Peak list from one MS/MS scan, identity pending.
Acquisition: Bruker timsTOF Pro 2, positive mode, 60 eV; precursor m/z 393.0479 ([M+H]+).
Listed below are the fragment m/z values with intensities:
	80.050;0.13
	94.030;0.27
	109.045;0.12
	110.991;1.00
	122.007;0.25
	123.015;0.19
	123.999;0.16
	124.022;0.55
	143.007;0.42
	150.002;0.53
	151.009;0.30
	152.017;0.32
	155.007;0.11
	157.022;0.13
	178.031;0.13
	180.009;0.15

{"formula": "C18H14ClFN2O3S", "smiles": "O=C(c1cnc(-c2ccco2)s1)N1CCOC(c2ccc(F)cc2Cl)C1"}
